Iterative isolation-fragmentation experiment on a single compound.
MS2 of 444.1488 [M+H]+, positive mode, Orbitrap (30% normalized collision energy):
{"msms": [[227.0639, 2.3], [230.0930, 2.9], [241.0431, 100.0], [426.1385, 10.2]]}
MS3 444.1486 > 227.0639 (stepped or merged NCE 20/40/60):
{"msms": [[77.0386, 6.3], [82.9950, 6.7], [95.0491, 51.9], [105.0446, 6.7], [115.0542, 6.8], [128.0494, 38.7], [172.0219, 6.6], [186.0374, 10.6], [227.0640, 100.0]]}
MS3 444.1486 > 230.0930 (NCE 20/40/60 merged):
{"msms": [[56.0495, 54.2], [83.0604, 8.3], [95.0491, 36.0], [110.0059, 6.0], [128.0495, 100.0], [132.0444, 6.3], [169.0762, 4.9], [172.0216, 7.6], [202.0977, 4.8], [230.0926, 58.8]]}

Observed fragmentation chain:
C24H22N5O2S+ -(C12H10N2S)-> C12H12N3O2+
FORMULA	C24H21N5O2S
SMILES	Cc1nn(-c2ccccc2)c2sc(C(=O)Nc3c(C)n(C)n(-c4ccccc4)c3=O)cc12
